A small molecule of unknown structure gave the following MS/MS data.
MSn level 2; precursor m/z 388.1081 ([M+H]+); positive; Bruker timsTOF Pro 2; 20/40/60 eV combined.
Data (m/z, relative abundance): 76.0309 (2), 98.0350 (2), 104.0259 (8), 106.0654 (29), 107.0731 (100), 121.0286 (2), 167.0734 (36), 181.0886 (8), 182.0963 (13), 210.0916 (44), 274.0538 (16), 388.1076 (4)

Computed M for [M+H]+: 388.1081 - 1.0073 = 387.1008
145 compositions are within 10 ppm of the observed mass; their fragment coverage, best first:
C25H13N3O2 +0.1 ppm, 100%
C15H11F2N9O2 +1.2 ppm, 100%
C18H13N9S -1.7 ppm, 100%
C17H17N5O4S +1.8 ppm, 100%
C20H14ClN7 +2.3 ppm, 100%
Peak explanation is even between C17H17N5O4S and C25H13N3O2. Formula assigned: C17H17N5O4S (+1.8 ppm, RDBE 12).
My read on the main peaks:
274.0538 C14H12NO3S+, loss of C3H6N4O
107.0731 C7H9N+, loss of C10H9N4O4S
106.0654 C7H8N+, loss of C10H10N4O4S
Spectrum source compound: Cc1ccc(NS(=O)(=O)c2ccc(C(=O)NCc3n[nH]c(=O)[nH]3)cc2)cc1, C17H17N5O4S.
